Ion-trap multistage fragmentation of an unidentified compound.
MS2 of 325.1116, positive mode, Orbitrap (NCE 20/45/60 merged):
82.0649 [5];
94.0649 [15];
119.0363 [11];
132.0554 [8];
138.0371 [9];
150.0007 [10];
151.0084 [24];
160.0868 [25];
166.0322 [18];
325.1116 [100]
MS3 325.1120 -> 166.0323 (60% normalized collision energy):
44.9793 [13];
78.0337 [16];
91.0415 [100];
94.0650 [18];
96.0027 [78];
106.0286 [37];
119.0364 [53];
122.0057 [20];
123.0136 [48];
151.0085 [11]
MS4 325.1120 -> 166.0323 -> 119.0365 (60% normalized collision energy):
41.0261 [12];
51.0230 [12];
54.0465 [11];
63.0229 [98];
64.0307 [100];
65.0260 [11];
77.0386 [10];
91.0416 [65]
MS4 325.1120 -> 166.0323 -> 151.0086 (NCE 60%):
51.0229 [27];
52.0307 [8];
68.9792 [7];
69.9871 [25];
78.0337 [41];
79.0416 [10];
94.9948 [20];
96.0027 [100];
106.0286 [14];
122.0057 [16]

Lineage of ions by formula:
C17H17N4OS+ -(C9H9N3)-> C8H8NOS+ -(CH3S)-> C7H5NO+
C17H17N4OS+ -(C9H9N3)-> C8H8NOS+ -(CH3)-> C7H5NOS+
{"adduct": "[M+H]+", "formula": "C17H16N4OS", "smiles": "CSc1ccccc1NC(=O)c1ccc2nc(C3CC3)cn2n1", "name": "2-cyclopropyl-N-[2-(methylsulfanyl)phenyl]imidazo[1,2-b]pyridazine-6-carboxamide"}
